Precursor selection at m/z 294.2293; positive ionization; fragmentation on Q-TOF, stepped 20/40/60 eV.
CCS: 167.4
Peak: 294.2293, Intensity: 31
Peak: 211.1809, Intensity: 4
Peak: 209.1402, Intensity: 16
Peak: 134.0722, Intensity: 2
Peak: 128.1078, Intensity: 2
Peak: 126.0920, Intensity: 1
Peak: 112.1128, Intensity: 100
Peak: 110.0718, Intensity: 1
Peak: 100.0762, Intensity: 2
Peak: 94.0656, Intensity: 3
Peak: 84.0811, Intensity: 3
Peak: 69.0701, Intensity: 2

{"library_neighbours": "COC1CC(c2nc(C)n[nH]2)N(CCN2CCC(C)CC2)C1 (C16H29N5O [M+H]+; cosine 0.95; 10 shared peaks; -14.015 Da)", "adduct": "[M+H]+", "neutral_mass": "293.2216", "candidate_formulas": "C15H27N5O (+1.6 ppm), C12H28FN5O2 (-2.3 ppm), C13H32N3O2P (-4.1 ppm), C12H31N5OS (-9.9 ppm); 6 CHNOPSFCl formulas within 10 ppm", "formula": "C15H27N5O", "fragments": "211.1809 C12H23N2O+, 209.1402 C10H17N4O+, 112.1128 C7H14N+, 94.0656 C6H8N+", "smiles": "COC1CC(c2nc(C)n[nH]2)N(CCN2CCCCC2)C1"}
